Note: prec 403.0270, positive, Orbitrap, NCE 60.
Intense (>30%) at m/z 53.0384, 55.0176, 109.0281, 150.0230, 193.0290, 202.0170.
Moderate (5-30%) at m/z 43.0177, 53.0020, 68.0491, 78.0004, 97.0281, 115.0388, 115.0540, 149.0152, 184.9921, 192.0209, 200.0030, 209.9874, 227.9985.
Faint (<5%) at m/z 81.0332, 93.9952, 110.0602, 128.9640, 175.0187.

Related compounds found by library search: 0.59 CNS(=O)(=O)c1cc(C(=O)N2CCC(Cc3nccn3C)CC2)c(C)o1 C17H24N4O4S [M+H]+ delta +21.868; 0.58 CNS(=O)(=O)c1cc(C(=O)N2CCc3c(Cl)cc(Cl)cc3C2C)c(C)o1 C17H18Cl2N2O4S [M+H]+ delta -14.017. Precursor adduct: [M+H]+. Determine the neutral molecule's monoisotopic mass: 402.0208. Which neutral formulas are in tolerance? C16H16Cl2N2O4S (-2.6 ppm), C14H13F2N4O2PS2 (+2.9 ppm), C15H7F5N4O2S (-3.1 ppm); 133 CHNOPSFCl formulas within 5 ppm. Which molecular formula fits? C16H16Cl2N2O4S. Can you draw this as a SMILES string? c1(C(=O)N2CCc3c(Cl)cc(Cl)cc3C2)cc(S(=O)(=O)NC)oc1C.
